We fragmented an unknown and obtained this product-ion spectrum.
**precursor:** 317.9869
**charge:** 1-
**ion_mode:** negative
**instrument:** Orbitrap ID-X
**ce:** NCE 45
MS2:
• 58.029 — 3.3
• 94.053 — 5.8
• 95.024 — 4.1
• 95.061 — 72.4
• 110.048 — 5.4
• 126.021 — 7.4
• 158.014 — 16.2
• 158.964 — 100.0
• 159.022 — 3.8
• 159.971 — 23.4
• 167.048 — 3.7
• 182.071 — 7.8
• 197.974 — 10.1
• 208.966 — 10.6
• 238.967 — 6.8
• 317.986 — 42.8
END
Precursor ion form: [M-H]-. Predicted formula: C11H11Cl2N3O2S. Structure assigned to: N-(3,4-dichlorophenyl)-1,3-dimethyl-1H-pyrazole-4-sulfonamide. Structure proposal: Cc1nn(C)cc1S(=O)(=O)Nc1ccc(Cl)c(Cl)c1.
